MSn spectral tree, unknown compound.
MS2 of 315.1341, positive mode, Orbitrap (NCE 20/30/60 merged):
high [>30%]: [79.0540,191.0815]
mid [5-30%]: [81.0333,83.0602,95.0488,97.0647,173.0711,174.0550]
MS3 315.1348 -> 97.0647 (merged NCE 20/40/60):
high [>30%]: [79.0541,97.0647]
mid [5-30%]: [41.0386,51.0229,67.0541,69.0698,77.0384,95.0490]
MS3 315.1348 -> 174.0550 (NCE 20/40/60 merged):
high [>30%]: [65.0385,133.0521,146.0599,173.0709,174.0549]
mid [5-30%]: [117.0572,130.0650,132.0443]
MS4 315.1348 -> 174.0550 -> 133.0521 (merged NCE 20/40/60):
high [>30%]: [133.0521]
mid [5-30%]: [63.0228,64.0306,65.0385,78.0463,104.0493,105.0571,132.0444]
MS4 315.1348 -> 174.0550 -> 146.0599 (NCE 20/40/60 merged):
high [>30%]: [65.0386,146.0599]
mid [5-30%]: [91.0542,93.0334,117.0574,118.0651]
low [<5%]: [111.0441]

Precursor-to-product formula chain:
C17H19N2O4+ -(C11H10N2O3)-> C6H9O+
C17H19N2O4+ -(C7H11NO2)-> C10H8NO2+ -(C2HO)-> C8H7NO+
C17H19N2O4+ -(C7H11NO2)-> C10H8NO2+ -(CO)-> C9H8NO+
adduct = [M+H]+
formula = C17H18N2O4
smiles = c1ccc2c(c1)OCC(Cc1noc(C3CC4CCC3O4)n1)O2
